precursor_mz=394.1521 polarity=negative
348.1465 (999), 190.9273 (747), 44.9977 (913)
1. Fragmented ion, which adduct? [M+HCOO]-
2. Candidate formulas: C19H19N5O2 (+0.1 ppm), C12H24F4N3O2P (-0.9 ppm), C15H28Cl2F3N (-3.4 ppm); 26 CHNOPSFCl formulas within 5 ppm
3. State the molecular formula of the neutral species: C19H19N5O2
4. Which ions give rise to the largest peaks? 348.1465 C19H18N5O2-
5. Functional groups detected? urea, benzene ring, pyridine
6. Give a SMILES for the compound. Cc1ccc(NC(=O)N2CC(c3nc(-c4cccnc4)no3)C2)cc1C
7. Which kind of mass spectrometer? Orbitrap ID-X
8. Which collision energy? NCE 15%
